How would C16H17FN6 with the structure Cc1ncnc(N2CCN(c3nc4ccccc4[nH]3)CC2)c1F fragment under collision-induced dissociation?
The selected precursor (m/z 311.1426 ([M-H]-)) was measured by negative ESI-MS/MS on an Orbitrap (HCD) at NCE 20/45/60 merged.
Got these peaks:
**S (above 30% of base peak)** 126.0465	311.1417
**M (5-30%)** 158.0715	184.0870
**W (below 5%)** 117.0452	132.0560
